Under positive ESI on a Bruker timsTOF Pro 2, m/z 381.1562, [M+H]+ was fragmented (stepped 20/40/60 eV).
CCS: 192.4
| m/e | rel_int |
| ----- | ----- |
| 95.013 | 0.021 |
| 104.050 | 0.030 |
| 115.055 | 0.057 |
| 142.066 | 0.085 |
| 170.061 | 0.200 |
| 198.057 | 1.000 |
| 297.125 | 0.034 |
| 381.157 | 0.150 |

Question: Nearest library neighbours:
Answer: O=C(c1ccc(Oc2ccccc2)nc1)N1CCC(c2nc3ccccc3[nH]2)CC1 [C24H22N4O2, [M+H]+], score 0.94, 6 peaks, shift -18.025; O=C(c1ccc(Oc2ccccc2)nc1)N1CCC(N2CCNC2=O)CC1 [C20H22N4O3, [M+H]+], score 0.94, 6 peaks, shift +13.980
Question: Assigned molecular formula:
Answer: C20H20N4O4
Question: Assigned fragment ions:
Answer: 297.125 C17H17N2O3+, 198.057 C12H8NO2+, 170.061 C11H8NO+, 142.066 C10H8N+
Question: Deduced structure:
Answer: COC1CC(c2nnc(C)o2)N(C(=O)c2ccc(Oc3ccccc3)nc2)C1
